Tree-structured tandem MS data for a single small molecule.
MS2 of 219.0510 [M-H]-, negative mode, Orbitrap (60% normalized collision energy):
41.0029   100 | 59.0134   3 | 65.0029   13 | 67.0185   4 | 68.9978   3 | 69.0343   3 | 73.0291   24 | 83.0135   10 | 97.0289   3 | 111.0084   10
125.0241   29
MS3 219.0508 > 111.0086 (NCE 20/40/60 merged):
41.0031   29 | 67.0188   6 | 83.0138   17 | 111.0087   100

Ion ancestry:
C8H11O7- -(C3H8O4)-> C5H3O3-
formula	C8H12O7
class	Carboxylic acids and derivatives / Tricarboxylic acids and derivatives
smiles	COC(=O)CC(O)(CC(=O)O)C(=O)OC
name	dimethyl
